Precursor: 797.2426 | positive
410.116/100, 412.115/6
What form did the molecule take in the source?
[2M+Na]+
Determine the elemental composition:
C19H19ClFN5O
Which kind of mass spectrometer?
Bruker timsTOF Pro 2
CE:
40 eV
Collision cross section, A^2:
284.6
